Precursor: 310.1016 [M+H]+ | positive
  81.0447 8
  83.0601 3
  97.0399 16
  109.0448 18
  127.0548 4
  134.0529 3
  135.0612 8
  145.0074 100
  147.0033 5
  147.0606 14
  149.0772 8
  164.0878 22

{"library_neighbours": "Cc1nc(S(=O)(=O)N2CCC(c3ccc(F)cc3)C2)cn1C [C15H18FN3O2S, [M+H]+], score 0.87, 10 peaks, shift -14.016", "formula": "C14H16FN3O2S", "fragments": "164.0878 C10H11FN+, 149.0772 C10H10F+, 147.0606 C10H8F+, 145.0074 C4H5N2O2S+, 135.0612 C9H8F+, 127.0548 C10H7+, 109.0448 C7H6F+, 81.0447 C4H5N2+", "groups": "sulfonamide, benzene ring, pyrrolidine, pyrazole, aryl fluoride", "smiles": "Cn1cc(S(=O)(=O)N2CCC(c3cccc(F)c3)C2)cn1", "instrument": "Bruker timsTOF Pro 2", "collision_energy": "40 eV", "ccs": "166.9"}
